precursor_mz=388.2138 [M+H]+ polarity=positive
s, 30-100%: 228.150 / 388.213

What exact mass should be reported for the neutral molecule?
387.2059
From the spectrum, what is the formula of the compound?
C23H25N5O
Main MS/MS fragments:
228.150 C14H18N3+
Moieties:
tertiary amine; nitrile; benzene ring
Elucidated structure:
Cc1cccc(-c2noc(CN3CCCN(Cc4ccc(C#N)cc4)CC3)n2)c1
Proposed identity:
4-[(4-{[3-(3-methylphenyl)-1,2,4-oxadiazol-5-yl]methyl}-1,4-diazepan-1-yl)methyl]benzonitrile
Instrument:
Bruker timsTOF Pro 2
Energy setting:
20 eV
Collision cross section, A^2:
195.4
